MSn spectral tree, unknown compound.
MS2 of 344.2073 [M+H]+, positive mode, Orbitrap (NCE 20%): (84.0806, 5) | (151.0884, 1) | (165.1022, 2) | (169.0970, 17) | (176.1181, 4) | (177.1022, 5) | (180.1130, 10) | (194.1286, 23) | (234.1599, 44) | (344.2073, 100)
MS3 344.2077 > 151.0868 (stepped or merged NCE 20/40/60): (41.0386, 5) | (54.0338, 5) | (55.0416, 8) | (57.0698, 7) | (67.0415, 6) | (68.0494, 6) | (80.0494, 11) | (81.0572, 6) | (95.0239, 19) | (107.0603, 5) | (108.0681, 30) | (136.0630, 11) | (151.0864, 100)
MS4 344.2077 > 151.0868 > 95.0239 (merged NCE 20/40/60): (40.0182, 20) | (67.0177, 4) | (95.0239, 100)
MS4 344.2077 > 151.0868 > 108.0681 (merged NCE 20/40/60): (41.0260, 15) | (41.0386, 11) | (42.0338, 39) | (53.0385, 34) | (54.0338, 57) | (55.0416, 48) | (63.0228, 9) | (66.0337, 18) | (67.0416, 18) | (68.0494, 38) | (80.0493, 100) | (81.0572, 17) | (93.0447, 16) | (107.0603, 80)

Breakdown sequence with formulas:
C18H26N5O2+ -(C10H15N3O)-> C8H11N2O+ -(C4H8)-> C4H3N2O+
C18H26N5O2+ -(C10H15N3O)-> C8H11N2O+ -(C2H3O)-> C6H8N2+
- Which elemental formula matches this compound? C18H25N5O2
- Structure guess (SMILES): C(C)(C)(C)c1cc(C(=O)N2CCC(COc3ccc(C)nn3)C2)n[nH]1
